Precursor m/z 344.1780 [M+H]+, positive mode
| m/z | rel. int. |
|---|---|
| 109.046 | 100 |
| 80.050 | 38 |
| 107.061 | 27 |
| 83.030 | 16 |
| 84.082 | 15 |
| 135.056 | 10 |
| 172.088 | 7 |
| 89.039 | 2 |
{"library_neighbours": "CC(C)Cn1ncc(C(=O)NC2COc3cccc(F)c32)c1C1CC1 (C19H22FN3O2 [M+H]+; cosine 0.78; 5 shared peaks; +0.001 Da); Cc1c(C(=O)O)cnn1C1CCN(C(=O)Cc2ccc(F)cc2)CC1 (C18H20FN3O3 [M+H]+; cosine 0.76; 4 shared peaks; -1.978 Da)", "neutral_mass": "343.1696", "formula": "C19H22FN3O2", "fragments": "109.046 C7H6F+, 84.082 C5H10N+", "smiles": "O=C(c1c[nH]nc1C1CC1)N1CCCC(OCc2ccccc2F)C1", "instrument": "Bruker timsTOF Pro 2", "collision_energy": "60 eV", "ccs": "178.2"}
